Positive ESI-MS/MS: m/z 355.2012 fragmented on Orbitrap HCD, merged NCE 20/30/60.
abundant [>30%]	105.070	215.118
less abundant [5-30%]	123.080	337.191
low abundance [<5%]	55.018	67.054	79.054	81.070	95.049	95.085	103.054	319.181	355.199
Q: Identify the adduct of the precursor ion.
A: [M+H]+
Q: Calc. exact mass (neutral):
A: 354.1943
Q: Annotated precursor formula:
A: C21H27N2O3+
Q: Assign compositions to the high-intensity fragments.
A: 337.191 C21H25N2O2+; 215.118 C13H15N2O+; 105.070 C8H9+
Q: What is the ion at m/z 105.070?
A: C8H9+
Q: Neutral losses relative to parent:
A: H2O (water) to 337.191
Q: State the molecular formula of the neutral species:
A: C21H26N2O3
Q: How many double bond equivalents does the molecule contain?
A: 10
Q: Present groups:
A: amide, alcohol, benzene ring, pyridine
Q: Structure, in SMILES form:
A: c1cc(C)ccc1Cn1cccc(NC(=O)CC2(O)CCCCC2)c1=O
